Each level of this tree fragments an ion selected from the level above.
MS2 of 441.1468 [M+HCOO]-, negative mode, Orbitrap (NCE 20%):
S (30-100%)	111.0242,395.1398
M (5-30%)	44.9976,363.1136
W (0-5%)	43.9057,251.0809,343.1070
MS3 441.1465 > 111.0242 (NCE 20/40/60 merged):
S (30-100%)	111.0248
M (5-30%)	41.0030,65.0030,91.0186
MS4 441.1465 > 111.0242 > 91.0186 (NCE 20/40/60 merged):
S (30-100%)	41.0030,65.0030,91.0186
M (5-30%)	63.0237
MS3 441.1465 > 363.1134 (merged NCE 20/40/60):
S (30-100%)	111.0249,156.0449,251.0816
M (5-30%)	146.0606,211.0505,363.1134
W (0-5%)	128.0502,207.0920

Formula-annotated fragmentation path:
C23H22FN2O6- -(C14H19FN2O6)-> C9H3-
C23H22FN2O6- -(C2H6O3)-> C21H16FN2O3-
1. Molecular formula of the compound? C22H21FN2O4
2. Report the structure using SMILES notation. COC(=O)C1CC(Oc2ccccc2F)CN1C(=O)Cc1c[nH]c2ccccc12
